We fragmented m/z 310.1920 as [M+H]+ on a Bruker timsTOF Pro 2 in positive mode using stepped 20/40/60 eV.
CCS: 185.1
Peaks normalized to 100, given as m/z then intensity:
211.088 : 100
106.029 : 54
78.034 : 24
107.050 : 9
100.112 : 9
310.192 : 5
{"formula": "C19H23N3O", "smiles": "CC1CCCCN1Cc1ccc(NC(=O)c2cccnc2)cc1"}
